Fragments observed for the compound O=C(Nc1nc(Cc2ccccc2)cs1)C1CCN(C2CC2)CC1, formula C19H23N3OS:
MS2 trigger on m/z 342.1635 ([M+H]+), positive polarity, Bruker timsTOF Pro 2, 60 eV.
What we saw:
ABUNDANT [over 30%]: m/z 80.0509, 82.0660, 94.0661, 96.0816, 113.0176, 118.0658, 124.1126, 134.0970, 152.1078
LESS ABUNDANT [5 to 30%]: m/z 79.0553, 84.0820, 91.0551, 106.0657, 119.0738, 122.0972, 132.0814
